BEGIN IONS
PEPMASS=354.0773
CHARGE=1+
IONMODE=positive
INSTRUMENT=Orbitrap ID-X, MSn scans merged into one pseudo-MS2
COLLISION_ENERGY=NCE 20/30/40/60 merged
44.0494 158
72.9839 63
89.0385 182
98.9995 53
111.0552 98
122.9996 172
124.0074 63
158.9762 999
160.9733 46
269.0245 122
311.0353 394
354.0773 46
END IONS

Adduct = [M+H]+
Neutral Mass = 353.0698
Formula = C16H17Cl2N3O2
Smiles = CC(N)CC(=O)Nc1ccc(=O)n(Cc2ccc(Cl)c(Cl)c2)c1
Name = 3-amino-N-{1-[(3,4-dichlorophenyl)methyl]-6-oxo-1,6-dihydropyridin-3-yl}butanamide
